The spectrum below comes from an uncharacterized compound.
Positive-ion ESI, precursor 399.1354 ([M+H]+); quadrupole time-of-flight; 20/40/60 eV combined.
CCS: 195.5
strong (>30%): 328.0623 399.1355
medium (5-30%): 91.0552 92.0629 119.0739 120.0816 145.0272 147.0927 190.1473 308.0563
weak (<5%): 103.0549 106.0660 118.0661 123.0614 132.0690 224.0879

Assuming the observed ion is [M+H]+, M is 399.1354 - 1.0073 = 398.1281 Da.
Against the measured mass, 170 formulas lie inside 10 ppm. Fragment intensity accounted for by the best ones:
C12H21F3N8S2 -0.4 ppm, 100%
C21H19FN2O5 +0.8 ppm, 100%
C19H21F3N2O2S +1.4 ppm, 100%
C22H23FN2S2 -1.4 ppm, 100%
C11H17F3N8O5 +1.8 ppm, 100%
No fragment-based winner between C19H21F3N2O2S and C12H21F3N8S2; C19H21F3N2O2S is assigned (+1.4 ppm, RDBE 9).
Breaking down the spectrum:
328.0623 C15H13F3NO2S+, loss of C4H9N
308.0563 C15H12F2NO2S+, loss of C4H10FN
145.0272 C7H4F3+, loss of C12H18N2O2S
These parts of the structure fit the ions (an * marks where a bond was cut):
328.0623 *Cc1ccc(NS(=O)(=O)c2ccccc2C(F)(F)F)cc1C*
145.0272 *c1ccccc1C(F)(F)F
Best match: CCCCN1Cc2ccc(NS(=O)(=O)c3ccccc3C(F)(F)F)cc2C1 [C19H21F3N2O2S]
